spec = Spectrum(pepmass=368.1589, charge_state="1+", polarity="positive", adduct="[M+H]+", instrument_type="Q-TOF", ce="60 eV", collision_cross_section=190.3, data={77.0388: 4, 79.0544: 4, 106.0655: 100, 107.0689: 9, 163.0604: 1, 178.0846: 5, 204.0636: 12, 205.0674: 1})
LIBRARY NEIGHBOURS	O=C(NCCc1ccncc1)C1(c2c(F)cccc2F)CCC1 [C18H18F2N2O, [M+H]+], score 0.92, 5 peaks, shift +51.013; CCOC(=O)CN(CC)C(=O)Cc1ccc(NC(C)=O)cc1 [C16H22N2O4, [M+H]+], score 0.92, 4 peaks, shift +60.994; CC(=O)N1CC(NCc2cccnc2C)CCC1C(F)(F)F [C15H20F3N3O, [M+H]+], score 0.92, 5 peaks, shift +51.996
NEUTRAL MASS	367.1508
CANDIDATE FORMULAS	C18H20F3N3O2 (+2.3 ppm), C16H25N5OS2 (+4.3 ppm), C12H23ClFN7O3 (-5.1 ppm), C8H24F3N9S2 (-8.7 ppm); 77 CHNOPSFCl formulas within 10 ppm
FORMULA	C18H20F3N3O2
SMILES	CC(=O)Nc1ccc(CNC(=O)c2cc(C)n(CC(F)(F)F)c2C)cc1
